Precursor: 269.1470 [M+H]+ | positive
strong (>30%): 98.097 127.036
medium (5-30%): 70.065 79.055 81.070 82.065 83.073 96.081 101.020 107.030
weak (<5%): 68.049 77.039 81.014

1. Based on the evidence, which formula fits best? C14H18F2N2O
2. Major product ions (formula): 127.036 C7H5F2+; 98.097 C6H12N+; 83.073 C5H9N+; 82.065 C5H8N+; 70.065 C4H8N+
3. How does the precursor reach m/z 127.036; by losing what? C7H14N2O
4. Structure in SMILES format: C1CNC(C)C(NC(=O)Cc2c(F)cccc2F)C1
5. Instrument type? Bruker timsTOF Pro 2
6. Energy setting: 60 eV
7. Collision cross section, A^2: 159.6
